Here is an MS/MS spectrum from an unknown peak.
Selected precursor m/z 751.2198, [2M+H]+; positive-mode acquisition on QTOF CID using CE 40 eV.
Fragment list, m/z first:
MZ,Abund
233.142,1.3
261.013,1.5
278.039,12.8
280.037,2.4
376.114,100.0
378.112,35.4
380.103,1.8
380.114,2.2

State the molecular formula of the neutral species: C20H22ClNO2S. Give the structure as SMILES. c1cc(CSc2ccc(Cl)cc2)ccc1C(=O)NC1CCC(O)CC1.
